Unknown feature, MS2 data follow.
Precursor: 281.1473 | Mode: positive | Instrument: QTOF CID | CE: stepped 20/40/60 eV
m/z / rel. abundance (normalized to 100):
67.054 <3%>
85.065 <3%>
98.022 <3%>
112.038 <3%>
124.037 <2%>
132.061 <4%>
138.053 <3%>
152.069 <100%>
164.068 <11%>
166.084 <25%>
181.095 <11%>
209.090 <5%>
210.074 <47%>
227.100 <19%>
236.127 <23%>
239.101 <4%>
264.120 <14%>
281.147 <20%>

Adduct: [M+H]+
Formula: C12H19F3N2O2
Groups: amide; primary amine; piperidine; trifluoromethyl
Smiles: NC1CCC(C(F)(F)F)N(C(=O)COCC2CC2)C1
